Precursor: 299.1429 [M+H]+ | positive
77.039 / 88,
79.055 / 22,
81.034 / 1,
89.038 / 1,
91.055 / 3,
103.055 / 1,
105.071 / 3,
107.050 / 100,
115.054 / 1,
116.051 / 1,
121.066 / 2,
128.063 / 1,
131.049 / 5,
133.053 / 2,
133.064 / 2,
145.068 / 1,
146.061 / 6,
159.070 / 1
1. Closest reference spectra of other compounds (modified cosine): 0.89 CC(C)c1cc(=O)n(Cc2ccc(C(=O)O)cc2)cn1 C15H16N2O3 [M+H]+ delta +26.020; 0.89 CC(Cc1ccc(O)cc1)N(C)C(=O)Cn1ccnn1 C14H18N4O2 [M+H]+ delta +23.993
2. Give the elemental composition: C14H22N2O3S
3. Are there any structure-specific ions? 91.055 = benzyl/tropylium; 77.039 = phenyl
4. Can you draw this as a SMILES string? CCN(C)S(=O)(=O)N(Cc1cccc(O)c1)CC1CC1
5. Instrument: Bruker timsTOF Pro 2
6. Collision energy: 60 eV
7. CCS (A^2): 161.6
